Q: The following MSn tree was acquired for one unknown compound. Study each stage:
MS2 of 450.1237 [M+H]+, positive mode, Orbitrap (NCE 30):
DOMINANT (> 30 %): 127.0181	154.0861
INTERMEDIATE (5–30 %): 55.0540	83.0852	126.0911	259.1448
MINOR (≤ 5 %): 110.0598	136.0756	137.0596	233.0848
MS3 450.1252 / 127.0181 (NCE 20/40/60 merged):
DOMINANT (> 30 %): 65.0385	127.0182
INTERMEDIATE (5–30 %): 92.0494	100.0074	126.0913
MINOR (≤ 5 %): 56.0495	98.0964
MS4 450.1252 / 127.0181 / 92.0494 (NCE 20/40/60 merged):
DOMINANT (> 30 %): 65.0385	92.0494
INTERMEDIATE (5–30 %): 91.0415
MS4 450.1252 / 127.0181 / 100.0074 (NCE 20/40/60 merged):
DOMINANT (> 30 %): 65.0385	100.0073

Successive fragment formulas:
C21H25ClN3O4S+, minus C12H22ClN3O3S gives C9H3O+
Question: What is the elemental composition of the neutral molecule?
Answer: C21H24ClN3O4S
Question: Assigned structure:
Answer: CCC1CC(C(=O)Nc2ccc(C)c(S(=O)(=O)Nc3ccc(Cl)cc3)c2)CC(=O)N1
